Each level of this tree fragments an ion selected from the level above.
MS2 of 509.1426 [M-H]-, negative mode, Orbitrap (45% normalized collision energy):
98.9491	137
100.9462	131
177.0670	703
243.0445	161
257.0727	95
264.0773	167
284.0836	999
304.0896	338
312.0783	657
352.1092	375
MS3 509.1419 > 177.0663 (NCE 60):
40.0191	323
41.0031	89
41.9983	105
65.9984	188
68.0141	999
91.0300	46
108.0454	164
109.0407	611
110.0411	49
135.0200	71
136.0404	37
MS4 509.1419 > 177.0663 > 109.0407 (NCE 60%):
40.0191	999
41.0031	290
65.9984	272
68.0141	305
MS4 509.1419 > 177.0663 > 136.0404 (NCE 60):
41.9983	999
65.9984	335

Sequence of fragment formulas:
C26H20F3N4O4- -(C17H11F3N2O2)-> C9H9N2O2- -(C4H4O)-> C5H5N2O-
C26H20F3N4O4- -(C17H11F3N2O2)-> C9H9N2O2- -(C2H3N)-> C7H6NO2-
1. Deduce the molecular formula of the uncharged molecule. C26H21F3N4O4
2. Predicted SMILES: O=C(Nc1cc(Oc2cc(F)c(NC(=O)C3(C(=O)Nc4ccc(F)cc4)CC3)cc2F)ccn1)C1CC1
3. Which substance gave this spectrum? Altiratinib
